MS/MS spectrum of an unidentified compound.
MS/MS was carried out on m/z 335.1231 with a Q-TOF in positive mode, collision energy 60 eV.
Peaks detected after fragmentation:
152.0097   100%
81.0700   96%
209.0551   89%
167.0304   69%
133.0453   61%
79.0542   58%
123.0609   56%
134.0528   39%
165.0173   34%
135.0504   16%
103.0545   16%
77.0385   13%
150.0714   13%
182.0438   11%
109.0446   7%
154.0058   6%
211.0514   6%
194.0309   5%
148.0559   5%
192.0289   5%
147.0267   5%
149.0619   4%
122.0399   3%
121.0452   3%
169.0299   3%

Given [M+H]+, one obtains M = 335.1231 - 1.0073 = 334.1158 Da.
Formula: C17H19FN2O2S, +2.1 ppm, RDBE 9 (one of 75 candidates at 10 ppm).
Fragment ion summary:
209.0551 C10H10FN2S+, loss of C7H10O2
109.0446 C7H6F+, loss of C10H14N2O2S; fluorobenzyl
81.0700 C6H9+, loss of C11H11FN2O2S
79.0542 C6H7+, loss of C11H13FN2O2S
77.0385 C6H5+, loss of C11H15FN2O2S; phenyl
Fragment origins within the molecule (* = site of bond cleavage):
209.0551 *Nc1nc(-c2ccc(F)cc2)c(C)s1
81.0700 *C1CCC(*)CC1
77.0385 *c1ccc(*)cc1
Assigned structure Cc1sc(NC(=O)C2CCC(O)CC2)nc1-c1ccc(F)cc1; molecular formula C17H19FN2O2S.
